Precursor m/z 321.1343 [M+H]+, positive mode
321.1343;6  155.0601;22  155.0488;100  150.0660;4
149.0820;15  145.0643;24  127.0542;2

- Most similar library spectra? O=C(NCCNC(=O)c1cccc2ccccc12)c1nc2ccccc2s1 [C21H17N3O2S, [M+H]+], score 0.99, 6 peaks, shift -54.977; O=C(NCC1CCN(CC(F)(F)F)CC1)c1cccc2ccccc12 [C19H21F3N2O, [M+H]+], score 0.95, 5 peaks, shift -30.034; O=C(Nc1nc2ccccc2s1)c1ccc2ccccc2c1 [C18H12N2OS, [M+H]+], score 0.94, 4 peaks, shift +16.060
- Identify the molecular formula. C18H16N4O2
- Compound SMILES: O=C(NCCNC(=O)c1cnccn1)c1ccc2ccccc2c1
- MS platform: Orbitrap ID-X
- Collision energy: NCE 20/30/60 merged
